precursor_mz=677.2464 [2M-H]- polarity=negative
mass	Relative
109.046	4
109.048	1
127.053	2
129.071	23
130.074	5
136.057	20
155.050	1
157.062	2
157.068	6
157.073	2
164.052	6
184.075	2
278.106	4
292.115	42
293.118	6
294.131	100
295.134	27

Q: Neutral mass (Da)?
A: 339.1271
Q: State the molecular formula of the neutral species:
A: C20H18FNO3
Q: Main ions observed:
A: 164.052 C9H7FNO-, 129.071 C10H9-, 109.046 C7H6F-
Q: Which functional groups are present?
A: carboxylic acid, amide, benzene ring, aryl fluoride
Q: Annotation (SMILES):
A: Cc1cc(C(NC(=O)C2C3Cc4ccccc4C32)C(=O)O)ccc1F
Q: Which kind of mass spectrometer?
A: Bruker timsTOF Pro 2
Q: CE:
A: 60 eV
Q: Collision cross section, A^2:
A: 260.6
